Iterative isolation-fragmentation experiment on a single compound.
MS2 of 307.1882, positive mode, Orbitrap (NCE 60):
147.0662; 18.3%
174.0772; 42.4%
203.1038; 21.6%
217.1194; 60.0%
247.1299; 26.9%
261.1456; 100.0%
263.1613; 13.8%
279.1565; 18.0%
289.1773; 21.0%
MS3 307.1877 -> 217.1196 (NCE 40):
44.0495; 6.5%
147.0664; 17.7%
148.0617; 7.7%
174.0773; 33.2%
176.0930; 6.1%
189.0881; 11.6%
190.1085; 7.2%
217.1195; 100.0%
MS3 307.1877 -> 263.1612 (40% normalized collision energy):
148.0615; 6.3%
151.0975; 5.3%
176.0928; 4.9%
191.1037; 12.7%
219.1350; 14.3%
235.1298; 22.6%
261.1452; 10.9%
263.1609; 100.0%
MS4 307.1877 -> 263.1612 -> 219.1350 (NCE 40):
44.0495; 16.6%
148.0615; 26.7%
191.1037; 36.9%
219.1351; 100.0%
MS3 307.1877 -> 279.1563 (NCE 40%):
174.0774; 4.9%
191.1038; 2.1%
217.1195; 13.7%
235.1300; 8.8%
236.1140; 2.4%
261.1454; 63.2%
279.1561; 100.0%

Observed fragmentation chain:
C14H23N6O2+ -(C4H10O2)-> C10H13N6+
C14H23N6O2+ -(C2H4O)-> C12H19N6O+ -(C2H4O)-> C10H15N6+
C14H23N6O2+ -(C2H4)-> C12H19N6O2+
1. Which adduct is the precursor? [M+H]+
2. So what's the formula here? C14H22N6O2
3. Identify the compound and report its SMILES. CCN(CCO)c1nc(N2CCOCC2)c2cnn(C)c2n1
